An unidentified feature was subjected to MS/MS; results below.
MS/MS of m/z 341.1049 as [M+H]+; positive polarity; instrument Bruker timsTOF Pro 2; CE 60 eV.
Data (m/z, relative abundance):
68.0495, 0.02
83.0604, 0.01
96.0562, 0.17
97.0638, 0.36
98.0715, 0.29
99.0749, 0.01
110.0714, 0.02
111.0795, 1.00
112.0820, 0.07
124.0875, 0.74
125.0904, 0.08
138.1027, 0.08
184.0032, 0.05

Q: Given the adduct [M+H]+, what is the neutral mass? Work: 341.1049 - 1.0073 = 340.0976 Da.
Accurate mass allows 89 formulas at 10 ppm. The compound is C15H15F3N4S (+2.0 ppm, 9 rings plus double bonds).
Interpretation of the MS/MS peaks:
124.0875 C6H10N3+, loss of C9H6F3NS
111.0795 C5H9N3+, loss of C10H7F3NS
98.0715 C4H8N3+, loss of C11H8F3NS
97.0638 C4H7N3+, loss of C11H9F3NS
96.0562 C4H6N3+, loss of C11H10F3NS
For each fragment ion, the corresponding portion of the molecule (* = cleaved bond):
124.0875 *c1nnc(C)n1CCC
Structure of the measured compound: 4-{[(5-methyl-4-propyl-4H-1,2,4-triazol-3-yl)methyl]sulfanyl}-2-(trifluoromethyl)benzonitrile, C15H15F3N4S, CCCn1c(C)nnc1CSc1ccc(C#N)c(C(F)(F)F)c1.
